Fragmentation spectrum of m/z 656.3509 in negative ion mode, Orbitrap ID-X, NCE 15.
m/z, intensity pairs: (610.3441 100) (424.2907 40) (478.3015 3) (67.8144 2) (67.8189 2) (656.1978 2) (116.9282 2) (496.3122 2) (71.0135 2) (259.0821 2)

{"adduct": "[M+HCOO]-", "formula": "C29H49N5O9", "class": "Peptidomimetics / Depsipeptides", "name": "Destruxin Ed1", "smiles": "CCC(C)C1NC(=O)C2CCCN2C(=O)C(CC(O)CO)OC(=O)CCNC(=O)C(C)N(C)C(=O)C(C(C)C)N(C)C1=O"}
